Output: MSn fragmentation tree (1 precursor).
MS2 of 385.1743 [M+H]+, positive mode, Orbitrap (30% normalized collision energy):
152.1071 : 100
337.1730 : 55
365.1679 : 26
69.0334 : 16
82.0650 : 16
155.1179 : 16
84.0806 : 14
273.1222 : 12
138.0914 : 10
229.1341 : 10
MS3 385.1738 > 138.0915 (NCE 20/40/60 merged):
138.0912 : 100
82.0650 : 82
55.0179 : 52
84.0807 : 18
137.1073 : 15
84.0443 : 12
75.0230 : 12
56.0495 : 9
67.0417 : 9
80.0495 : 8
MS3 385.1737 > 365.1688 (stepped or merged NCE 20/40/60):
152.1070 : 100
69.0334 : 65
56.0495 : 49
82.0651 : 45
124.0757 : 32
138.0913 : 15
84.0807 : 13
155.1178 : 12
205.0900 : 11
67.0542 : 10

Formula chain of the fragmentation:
C19H24F3N2O3+ -(C11H12F3NO2)-> C8H12NO+
C19H24F3N2O3+ -(FH)-> C19H23F2N2O3+
{"formula": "C19H23F3N2O3", "smiles": "CC(Oc1ccccc1C(F)(F)F)C(=O)N1CCC(NC(=O)C2CC2)CC1"}
